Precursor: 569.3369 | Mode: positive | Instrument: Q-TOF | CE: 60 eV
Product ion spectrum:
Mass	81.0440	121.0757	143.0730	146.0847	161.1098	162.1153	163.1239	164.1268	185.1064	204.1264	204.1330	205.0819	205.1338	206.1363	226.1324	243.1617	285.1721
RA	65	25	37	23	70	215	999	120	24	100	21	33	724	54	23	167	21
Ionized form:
[2M+H]+
Which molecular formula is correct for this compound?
C16H20N4O
Which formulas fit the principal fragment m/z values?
243.1617 C14H19N4+, 205.1338 C12H17N2O+, 163.1239 C10H15N2+, 162.1153 C10H14N2+, 161.1098 C10H13N2+, 143.0730 C10H9N+, 81.0440 C4H5N2+
What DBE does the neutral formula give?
9
Candidate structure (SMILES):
CC(=O)N1CC(C)CN(Cc2cc[nH]n2)c2ccccc21
